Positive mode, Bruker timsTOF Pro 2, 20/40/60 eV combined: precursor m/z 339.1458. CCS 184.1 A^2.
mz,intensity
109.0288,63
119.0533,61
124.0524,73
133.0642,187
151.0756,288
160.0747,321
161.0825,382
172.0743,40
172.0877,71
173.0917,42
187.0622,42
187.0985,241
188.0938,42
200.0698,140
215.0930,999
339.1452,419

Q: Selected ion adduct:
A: [M+H]+
Q: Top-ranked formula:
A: C18H18N4O3
Q: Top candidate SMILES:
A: COc1ccc(OC(C)C(=O)Nc2cccc(-c3nnc[nH]3)c2)cc1
